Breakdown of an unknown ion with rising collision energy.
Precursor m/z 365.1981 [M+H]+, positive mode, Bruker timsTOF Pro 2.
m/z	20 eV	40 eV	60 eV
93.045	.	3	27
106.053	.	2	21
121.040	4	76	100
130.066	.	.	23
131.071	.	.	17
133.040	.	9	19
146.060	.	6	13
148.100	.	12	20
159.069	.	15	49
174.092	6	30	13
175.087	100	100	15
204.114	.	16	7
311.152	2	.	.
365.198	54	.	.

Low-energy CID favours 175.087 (C10H11N2O+), whereas high-energy CID favours 121.040 (C6H5N2O+).
- Major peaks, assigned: 204.114 C11H14N3O+, 175.087 C10H11N2O+, 174.092 C11H12NO+, 148.100 C9H12N2+, 146.060 C9H8NO+, 133.040 C7H5N2O+, 130.066 C9H8N+, 121.040 C6H5N2O+
- Formula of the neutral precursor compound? C21H24N4O2
- Deduced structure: COc1cccc2[nH]cc(CCNC(=O)c3ccc(NCC4CC4)nc3)c12
